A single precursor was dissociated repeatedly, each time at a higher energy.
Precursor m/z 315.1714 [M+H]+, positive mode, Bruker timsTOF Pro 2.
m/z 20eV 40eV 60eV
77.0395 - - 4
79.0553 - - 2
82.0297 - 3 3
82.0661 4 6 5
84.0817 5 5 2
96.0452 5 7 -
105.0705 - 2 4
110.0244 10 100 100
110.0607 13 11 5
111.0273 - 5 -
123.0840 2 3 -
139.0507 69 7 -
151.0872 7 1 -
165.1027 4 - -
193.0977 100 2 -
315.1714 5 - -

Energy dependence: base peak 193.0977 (C10H13N2O2+) at low CE -> 110.0244 (C5H4NO2+) at high CE.
What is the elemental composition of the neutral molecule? C18H22N2O3
Elucidated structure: Cc1ccc(C)c(OC2CCN(C(=O)c3cc(C)on3)CC2)c1
Identify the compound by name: 4-(2,5-dimethylphenoxy)-1-(5-methyl-1,2-oxazole-3-carbonyl)piperidine
